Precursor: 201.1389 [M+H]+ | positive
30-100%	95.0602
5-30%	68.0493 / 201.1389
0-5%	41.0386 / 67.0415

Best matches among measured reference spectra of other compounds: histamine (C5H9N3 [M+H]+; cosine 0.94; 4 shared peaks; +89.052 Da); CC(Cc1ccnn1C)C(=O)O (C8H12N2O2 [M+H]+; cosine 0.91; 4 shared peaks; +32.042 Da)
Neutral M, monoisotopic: 200.1313
Which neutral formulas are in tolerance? C13H16N2 (+1.4 ppm), C10H17FN2O (-4.3 ppm)
What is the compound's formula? C13H16N2
Identify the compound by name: 4-[(1S)-1-(2,3-dimethylphenyl)ethyl]-1H-imidazole
2D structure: Cc1cccc(C(C)c2cnc[nH]2)c1C
MS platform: Orbitrap ID-X
Collision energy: stepped or merged NCE 20/30/60
